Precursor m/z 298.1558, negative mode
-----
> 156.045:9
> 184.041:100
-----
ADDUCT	[M-H]-
NEUTRAL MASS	299.1634
CANDIDATE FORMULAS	C17H21N3O2 (-1.0 ppm), C8H23FN7O2P (-1.4 ppm), C12H24F3N3S (-4.1 ppm), C11H26ClN3O4 (+6.3 ppm), C11H23F2N3O4 (-8.6 ppm); 22 CHNOPSFCl formulas within 10 ppm
FORMULA	C17H21N3O2
SMILES	CNC1CCCN(C(=O)Cc2cc3ccccc3[nH]c2=O)C1
NAME	3-{2-[3-(methylamino)piperidin-1-yl]-2-oxoethyl}-1,2-dihydroquinolin-2-one
INSTRUMENT	Bruker timsTOF Pro 2
COLLISION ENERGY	40 eV
CCS	167.4
